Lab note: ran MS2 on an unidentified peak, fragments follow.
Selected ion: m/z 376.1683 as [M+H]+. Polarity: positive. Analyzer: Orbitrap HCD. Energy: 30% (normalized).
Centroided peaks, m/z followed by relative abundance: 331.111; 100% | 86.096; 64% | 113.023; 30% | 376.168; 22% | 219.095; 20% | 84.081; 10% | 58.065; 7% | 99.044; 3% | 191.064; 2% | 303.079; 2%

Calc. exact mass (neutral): 375.1617
Which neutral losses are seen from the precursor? C2H7N (dimethylamine or ethylamine) to 331.111
Elemental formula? C19H25N3O3S
Structure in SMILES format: Cc1cc(C)c2nc(N(CCCN(C)C)C(=O)C3=COCCO3)sc2c1
